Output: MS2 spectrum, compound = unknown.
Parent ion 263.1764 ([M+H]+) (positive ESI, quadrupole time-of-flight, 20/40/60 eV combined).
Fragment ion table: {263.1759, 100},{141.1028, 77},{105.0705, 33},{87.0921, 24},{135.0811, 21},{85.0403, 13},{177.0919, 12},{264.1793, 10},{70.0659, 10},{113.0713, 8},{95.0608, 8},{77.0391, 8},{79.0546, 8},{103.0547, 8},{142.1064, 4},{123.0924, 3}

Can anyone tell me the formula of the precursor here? C15H23N2O2+. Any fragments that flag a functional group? 77.0391 = phenyl, 70.0659 = pyrrolinium (proline/pyrrolidine immonium). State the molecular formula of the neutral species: C15H22N2O2. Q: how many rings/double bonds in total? 6. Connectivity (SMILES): Cc1ccc(OCCC(=O)N2CCC(N)C2)c(C)c1.
